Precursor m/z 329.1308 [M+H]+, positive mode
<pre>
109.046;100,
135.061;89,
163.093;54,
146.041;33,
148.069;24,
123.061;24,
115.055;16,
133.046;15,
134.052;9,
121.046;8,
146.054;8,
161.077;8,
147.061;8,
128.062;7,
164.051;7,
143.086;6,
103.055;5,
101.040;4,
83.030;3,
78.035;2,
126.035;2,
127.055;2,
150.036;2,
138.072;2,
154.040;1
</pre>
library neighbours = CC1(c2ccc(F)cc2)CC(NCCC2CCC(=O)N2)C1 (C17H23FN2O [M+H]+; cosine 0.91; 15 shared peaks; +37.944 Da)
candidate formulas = C10H19ClF2N6O2 (+2.8 ppm), C18H17FN2O3 (+3.7 ppm), C13H20N4O4S (+9.1 ppm); 60 CHNOPSFCl formulas within 10 ppm
formula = C18H17FN2O3
groups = carboxylic acid; amide; benzene ring; pyridine; pyrrolidine; aryl fluoride
smiles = OC(=O)c1ccc(C(=O)N2CC(c3ccc(F)cc3)CC2C)cn1
instrument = Bruker timsTOF Pro 2
collision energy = 60 eV
ccs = 186.1
